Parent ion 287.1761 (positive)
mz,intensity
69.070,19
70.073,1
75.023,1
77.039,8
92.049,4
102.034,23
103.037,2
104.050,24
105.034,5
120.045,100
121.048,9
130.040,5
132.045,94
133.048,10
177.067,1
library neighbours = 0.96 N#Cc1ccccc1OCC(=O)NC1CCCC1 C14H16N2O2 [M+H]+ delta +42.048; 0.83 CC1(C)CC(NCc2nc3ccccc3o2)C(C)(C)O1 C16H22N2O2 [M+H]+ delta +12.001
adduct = [M+H]+
neutral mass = 286.1681
candidate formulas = C17H22N2O2 (+2.4 ppm), C7H20F2N8O2 (+3.8 ppm), C14H26ClF3 (+4.6 ppm), C11H24F2N2O4 (-5.6 ppm), C10H19FN8O (+7.8 ppm); 16 CHNOPSFCl formulas within 10 ppm
formula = C17H22N2O2
fragments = 132.045 C8H6NO+; 120.045 C7H6NO+; 104.050 C7H6N+; 102.034 C7H4N+; 69.070 C5H9+
diagnostic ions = 77.039 = phenyl
smiles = N#Cc1ccccc1OCC(=O)NC1CCCCCCC1
instrument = Bruker timsTOF Pro 2
collision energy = 40 eV
ccs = 172.0
